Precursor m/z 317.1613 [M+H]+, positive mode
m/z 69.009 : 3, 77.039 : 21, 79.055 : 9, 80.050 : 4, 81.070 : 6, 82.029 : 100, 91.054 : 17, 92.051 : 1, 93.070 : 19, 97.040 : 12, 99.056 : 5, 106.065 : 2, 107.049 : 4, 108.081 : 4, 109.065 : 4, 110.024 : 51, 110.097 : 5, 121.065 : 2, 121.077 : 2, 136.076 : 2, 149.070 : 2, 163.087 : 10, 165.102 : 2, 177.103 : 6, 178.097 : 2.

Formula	C16H20N4O3
Rdbe	9
Smiles	Cc1ncoc1C(=O)N1CC2CCCC2(c2nnc(CC)o2)C1
Instrument	Bruker timsTOF Pro 2
Collision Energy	60 eV
Ccs	171.4
